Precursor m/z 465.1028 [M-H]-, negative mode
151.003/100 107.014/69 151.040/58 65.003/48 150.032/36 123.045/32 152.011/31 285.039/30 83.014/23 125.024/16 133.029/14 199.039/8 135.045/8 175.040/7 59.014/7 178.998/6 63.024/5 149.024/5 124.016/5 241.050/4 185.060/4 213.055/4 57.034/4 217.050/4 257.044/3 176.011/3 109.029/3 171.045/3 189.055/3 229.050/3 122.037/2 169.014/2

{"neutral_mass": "466.1111", "formula": "C21H22O12", "fragments": "151.040 C8H7O3-; 151.003 C7H3O4-; 150.032 C8H6O3-; 107.014 C6H3O2-; 65.003 C4HO-", "class": "Flavonoids / Flavonoid glycosides", "np_class": "Shikimates and Phenylpropanoids; Flavonoids", "smiles": "O=C1c2c(O)cc(O)cc2OC(c2ccc(O)c(O)c2)C1OC1OC(CO)C(O)C(O)C1O", "name": "Taxifolin-3-glucoside", "reported_from": "Tamarix senegalensis, Tamarix nilotica, Hibiscus mutabilis, Rhododendron luteum and 3 more", "instrument": "Orbitrap ID-X", "collision_energy": "NCE 60"}
